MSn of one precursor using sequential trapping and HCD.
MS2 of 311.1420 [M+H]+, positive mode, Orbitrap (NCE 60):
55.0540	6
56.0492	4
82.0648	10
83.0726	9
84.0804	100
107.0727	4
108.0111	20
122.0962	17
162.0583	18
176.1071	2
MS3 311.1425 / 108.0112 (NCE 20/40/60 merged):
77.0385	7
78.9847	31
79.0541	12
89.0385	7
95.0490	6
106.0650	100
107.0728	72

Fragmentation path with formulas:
C15H23N2O3S+, minus C13H17NO gives C2H6NO2S+
Formula: C15H22N2O3S
Smiles: Cc1cc(C)cc(NC(=O)C2CCN(S(C)(=O)=O)CC2)c1
